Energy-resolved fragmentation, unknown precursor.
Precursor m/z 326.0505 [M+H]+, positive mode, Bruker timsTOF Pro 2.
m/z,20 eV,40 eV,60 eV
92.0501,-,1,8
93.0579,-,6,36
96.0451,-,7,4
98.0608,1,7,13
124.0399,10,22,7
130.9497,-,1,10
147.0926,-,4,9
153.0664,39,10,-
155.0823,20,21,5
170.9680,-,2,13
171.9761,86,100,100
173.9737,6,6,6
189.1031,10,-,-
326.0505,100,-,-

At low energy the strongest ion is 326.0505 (C13H17BrN3O2+), but at high energy 171.9761 (C6H7BrN+) outgrows it.
1. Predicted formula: C13H16BrN3O2
2. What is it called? N-[(4-bromo-1-methyl-1H-pyrrol-2-yl)methyl]-N,2,4-trimethyl-1,3-oxazole-5-carboxamide
3. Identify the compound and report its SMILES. Cc1nc(C)c(C(=O)N(C)Cc2cc(Br)cn2C)o1
